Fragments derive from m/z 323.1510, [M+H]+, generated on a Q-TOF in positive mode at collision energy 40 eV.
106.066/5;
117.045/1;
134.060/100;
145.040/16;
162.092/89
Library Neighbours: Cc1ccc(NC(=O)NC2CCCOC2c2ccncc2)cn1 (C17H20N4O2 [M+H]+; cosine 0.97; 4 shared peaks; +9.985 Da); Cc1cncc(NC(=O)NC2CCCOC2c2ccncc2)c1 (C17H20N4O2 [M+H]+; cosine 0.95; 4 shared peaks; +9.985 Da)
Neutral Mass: 322.1430
Formula: C18H18N4O2
Fragments: 162.092 C10H12NO+, 145.040 C8H5N2O+, 134.060 C8H8NO+, 106.066 C7H8N+
Smiles: O=C(NC1CCCOC1c1ccncc1)c1cccc2cn[nH]c12
